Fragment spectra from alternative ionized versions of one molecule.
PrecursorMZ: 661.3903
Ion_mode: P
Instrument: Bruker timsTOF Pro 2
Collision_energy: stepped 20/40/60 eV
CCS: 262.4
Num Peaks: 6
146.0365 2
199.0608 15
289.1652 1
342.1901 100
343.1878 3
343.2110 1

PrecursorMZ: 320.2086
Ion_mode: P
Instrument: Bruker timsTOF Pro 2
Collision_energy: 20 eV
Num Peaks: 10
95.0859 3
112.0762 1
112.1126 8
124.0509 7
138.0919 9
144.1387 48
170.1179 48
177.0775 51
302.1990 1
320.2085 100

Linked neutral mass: 319.2005 from 661.3903 as [2M+Na]+, 319.2013 from 320.2086 as [M+H]+
{"formula": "C16H25N5O2", "fragments": "from the [M+H]+ precursor, 177.0775 C8H9N4O+, 170.1179 C9H16NO2+, 144.1387 C8H18NO+, 138.0919 C8H12NO+, 112.1126 C7H14N+", "smiles": "COCCC1CCN(C(=O)Nc2cc(C)n(CCC#N)n2)CC1", "name": "N-[1-(2-cyanoethyl)-5-methyl-1H-pyrazol-3-yl]-4-(2-methoxyethyl)piperidine-1-carboxamide"}
